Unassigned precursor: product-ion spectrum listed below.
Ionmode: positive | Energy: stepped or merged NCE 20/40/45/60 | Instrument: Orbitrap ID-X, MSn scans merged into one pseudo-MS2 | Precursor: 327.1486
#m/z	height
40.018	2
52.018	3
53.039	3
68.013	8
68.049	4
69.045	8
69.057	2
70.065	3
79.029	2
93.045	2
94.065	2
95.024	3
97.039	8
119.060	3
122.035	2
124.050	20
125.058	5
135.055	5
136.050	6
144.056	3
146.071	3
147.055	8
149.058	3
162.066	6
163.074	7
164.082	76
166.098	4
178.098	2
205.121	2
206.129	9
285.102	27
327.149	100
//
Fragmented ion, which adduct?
[M+H]+
So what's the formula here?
C14H22N4O3S
Any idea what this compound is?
N-[1-(3-PROPOXYPYRAZIN-2-YL)PYRROLIDIN-3-YL]CYCLOPROPANESULFONAMIDE
Compound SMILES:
CCCOc1nccnc1N1CCC(NS(=O)(=O)C2CC2)C1
